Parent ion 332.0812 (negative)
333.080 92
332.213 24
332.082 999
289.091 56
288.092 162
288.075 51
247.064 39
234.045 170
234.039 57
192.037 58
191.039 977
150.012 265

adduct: [M-H]-
formula: C16H16ClN3O3
fragments: 288.092 C15H15ClN3O-, 234.045 C11H9ClN3O-, 191.039 C10H8ClN2-
groups: carboxylic acid, amide, benzene ring, pyrrolidine, pyrazole, aryl chloride
smiles: Cc1nn(-c2ccc(Cl)cc2)cc1C(=O)N1CCC(C(=O)O)C1
instrument: Bruker timsTOF Pro 2
collision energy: 20/40/60 eV combined
ccs: 187.9
